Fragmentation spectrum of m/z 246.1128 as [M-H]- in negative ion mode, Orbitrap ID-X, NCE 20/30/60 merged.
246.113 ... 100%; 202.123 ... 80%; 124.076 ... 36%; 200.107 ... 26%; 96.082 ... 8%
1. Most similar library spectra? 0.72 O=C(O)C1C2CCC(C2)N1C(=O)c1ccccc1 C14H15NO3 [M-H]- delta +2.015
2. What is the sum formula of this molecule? C14H17NO3
3. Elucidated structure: CC1(C(=O)O)CCCCN1C(=O)c1ccccc1
